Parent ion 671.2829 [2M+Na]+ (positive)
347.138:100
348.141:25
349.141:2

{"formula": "C19H20N2O3", "fragments": "347.138 C19H20N2NaO3+", "instrument": "Bruker timsTOF Pro 2", "collision_energy": "40 eV", "ccs": "265.9"}
